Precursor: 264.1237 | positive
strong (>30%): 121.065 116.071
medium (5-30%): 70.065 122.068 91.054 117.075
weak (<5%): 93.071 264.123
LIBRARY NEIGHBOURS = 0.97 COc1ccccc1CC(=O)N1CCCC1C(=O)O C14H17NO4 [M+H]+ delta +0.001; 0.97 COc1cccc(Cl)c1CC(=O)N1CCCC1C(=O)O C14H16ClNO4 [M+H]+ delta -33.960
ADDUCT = [M+H]+
CANDIDATE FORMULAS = C11H18FNO5 (-1.8 ppm), C7H14F5N5 (-1.9 ppm), C14H17NO4 (+2.5 ppm), C8H18N5O3P (+6.5 ppm); 15 CHNOPSFCl formulas within 10 ppm
FORMULA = C14H17NO4
FRAGMENTS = 121.065 C8H9O+; 116.071 C5H10NO2+; 91.054 C7H7+; 70.065 C4H8N+
DIAGNOSTIC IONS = 91.054 = benzyl/tropylium
SMILES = COc1ccccc1CC(=O)N(CC(=O)O)C1CC1
INSTRUMENT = Bruker timsTOF Pro 2
COLLISION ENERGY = 20 eV
CCS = 155.6
